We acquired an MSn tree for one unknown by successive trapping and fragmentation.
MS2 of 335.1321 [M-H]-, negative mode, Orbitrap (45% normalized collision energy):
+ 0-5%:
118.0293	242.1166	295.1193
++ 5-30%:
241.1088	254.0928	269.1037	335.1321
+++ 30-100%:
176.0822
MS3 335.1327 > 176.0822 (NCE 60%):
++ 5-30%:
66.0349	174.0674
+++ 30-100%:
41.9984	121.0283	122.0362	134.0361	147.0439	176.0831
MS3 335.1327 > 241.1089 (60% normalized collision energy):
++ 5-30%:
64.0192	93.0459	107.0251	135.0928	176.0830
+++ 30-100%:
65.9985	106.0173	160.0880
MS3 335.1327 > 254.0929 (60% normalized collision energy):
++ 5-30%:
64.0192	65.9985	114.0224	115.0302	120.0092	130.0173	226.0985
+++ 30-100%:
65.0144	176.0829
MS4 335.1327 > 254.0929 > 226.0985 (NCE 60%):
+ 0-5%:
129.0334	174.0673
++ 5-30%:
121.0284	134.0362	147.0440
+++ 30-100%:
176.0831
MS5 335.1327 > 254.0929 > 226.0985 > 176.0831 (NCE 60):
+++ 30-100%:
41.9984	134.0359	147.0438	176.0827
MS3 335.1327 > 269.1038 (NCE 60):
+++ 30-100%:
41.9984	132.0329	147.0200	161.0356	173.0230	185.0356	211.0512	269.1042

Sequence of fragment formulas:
C16H17F2N4O2- -(C7H7F2NO)-> C9H10N3O-
C16H17F2N4O2- -(C3H4F2O)-> C13H13N4O-
C16H17F2N4O2- -(C2H5F2N)-> C14H12N3O2- -(CO)-> C13H12N3O- -(C4H2)-> C9H10N3O-
C16H17F2N4O2- -(C2H4F2)-> C14H13N4O2-
{"formula": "C16H18F2N4O2", "smiles": "O=C(Nc1cc(C2CCCC2)[nH]n1)c1ccc(OCC(F)F)nc1"}
